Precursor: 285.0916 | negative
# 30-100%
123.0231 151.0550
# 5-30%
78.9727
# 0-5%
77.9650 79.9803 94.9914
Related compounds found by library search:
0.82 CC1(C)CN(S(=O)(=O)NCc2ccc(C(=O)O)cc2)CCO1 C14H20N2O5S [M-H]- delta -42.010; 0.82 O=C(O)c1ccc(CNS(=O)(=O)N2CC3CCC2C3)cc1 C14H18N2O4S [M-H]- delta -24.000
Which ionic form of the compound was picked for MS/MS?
[M-H]-
Composition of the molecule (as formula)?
C12H18N2O4S
What's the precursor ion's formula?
C12H17N2O4S-
Identify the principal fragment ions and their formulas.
151.0550 C4H11N2O2S-, 123.0231 C2H7N2O2S-, 79.9803 H2NO2S-, 78.9727 HNO2S-
Output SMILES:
CCN(CC)S(=O)(=O)NCc1ccc(C(=O)O)cc1
Instrument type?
Bruker timsTOF Pro 2
CE:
40 eV
Collision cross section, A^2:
191.3
